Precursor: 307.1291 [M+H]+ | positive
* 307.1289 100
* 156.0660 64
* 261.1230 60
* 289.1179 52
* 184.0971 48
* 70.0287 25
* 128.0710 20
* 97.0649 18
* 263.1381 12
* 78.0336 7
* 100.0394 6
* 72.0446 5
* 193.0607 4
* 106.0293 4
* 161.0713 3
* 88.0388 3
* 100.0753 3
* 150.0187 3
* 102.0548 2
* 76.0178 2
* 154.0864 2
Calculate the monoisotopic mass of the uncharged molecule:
306.1216
Formulas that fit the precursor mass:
C15H18N2O5 (+0.8 ppm), C11H22F3O4P (+3.4 ppm), C9H20F2N2O7 (-6.6 ppm), C15H18F4O2 (-8.1 ppm); 39 CHNOPSFCl formulas within 10 ppm
Assigned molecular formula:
C15H18N2O5
What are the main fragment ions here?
289.1179 C15H17N2O4+; 261.1230 C14H17N2O3+; 184.0971 C9H14NO3+; 156.0660 C7H10NO3+; 70.0287 C3H4NO+
Losses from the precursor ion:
H2O (water) to 289.1179; CH2O2 (formic acid (or H2O + CO)) to 261.1230
Structure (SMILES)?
O=C(O)c1ccc(C(=O)N2CCOC3(CCOCC3)C2)cn1
What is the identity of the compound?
5-{1,9-dioxa-4-azaspiro[5.5]undecane-4-carbonyl}pyridine-2-carboxylic acid
Instrument:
Bruker timsTOF Pro 2
Which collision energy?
20/40/60 eV combined
Collision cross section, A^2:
176.2
